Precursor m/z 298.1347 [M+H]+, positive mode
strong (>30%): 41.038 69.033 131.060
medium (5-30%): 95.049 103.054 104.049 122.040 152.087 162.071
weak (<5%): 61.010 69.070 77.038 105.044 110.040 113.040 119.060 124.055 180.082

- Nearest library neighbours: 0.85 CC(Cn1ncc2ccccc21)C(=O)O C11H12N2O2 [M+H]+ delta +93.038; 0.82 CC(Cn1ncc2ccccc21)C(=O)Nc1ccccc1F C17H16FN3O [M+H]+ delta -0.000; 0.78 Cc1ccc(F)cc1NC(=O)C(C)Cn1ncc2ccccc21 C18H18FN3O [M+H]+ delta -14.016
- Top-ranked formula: C17H16FN3O
- Ion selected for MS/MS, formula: C17H17FN3O+
- Major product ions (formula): 162.071 C10H9FN+; 152.087 C9H11FN+; 131.060 C8H7N2+; 122.040 C7H5FN+; 119.060 C7H7N2+; 104.049 C7H6N+; 69.033 C4H5O+; 41.038 C3H5+
- Degree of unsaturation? 11
- Anyone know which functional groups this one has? amide, benzene ring, pyrazole, aryl fluoride
- Structural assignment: CC(Cn1ncc2ccccc21)C(=O)Nc1ccc(F)cc1
- MS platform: Orbitrap ID-X
- Energy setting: 60% (normalized)
